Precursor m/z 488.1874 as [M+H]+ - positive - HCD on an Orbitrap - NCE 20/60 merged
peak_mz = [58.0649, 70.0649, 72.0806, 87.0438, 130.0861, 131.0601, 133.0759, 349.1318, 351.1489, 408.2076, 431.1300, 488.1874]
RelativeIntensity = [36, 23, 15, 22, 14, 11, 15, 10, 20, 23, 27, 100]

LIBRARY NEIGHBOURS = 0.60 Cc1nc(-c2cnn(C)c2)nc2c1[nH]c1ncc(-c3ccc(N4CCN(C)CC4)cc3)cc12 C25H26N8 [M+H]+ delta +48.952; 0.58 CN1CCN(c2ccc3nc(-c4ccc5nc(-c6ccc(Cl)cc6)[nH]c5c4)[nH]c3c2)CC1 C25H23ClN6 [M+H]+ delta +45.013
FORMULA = C25H25N7O2S
NAME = 4-(5-(4-Methylpiperazin-1-yl)-1H,1'H-[2,5'-bibenzo[d]imidazol]-2'-yl)benzenesulfonamide
SMILES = CN1CCN(c2ccc3nc(-c4ccc5nc(-c6ccc(S(N)(=O)=O)cc6)[nH]c5c4)[nH]c3c2)CC1
